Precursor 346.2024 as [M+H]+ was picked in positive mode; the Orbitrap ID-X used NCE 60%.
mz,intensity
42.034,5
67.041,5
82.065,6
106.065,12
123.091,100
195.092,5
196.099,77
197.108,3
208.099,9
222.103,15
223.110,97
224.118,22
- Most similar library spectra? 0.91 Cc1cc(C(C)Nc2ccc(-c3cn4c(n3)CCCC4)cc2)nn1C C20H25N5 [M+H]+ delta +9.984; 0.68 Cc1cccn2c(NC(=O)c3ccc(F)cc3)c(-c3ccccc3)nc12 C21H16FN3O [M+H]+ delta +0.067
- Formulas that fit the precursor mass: C21H23N5 (-0.6 ppm), C18H32FNS2 (-2.6 ppm), C11H29FN5O4P (+2.9 ppm), C14H29F2NO6 (-3.4 ppm); 15 CHNOPSFCl formulas within 5 ppm
- Deduce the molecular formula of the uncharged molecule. C21H23N5
- Ring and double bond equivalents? 13
- Compound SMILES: Cc1cccn2cc(-c3ccc(NC(C)c4cc(C)n(C)n4)cc3)nc12
